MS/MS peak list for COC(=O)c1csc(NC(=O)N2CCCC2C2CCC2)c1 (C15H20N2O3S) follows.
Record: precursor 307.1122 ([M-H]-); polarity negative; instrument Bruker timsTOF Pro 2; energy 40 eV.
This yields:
| Ion m/z | rel. int. % | Annotation |
| :-: | :-: | :-: |
| 84.9748 | 3 |  |
| 95.9911 | 54 | C4H2NS- |
| 96.0817 | 2 | C6H10N- |
| 111.9857 | 6 | C4H2NOS- |
| 114.9854 | 24 |  |
| 124.9935 | 12 | C5H3NOS- |
| 138.9728 | 9 | C5HNO2S- |
| 155.0042 | 100 | C6H5NO2S- |
| 181.9912 | 12 | C7H4NO3S- |
| 215.1181 | 2 |  |
| 248.0993 | 3 | C13H16N2OS- |
| 307.1116 | 24 | C15H19N2O3S- |
Ion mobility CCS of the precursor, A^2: 179.4
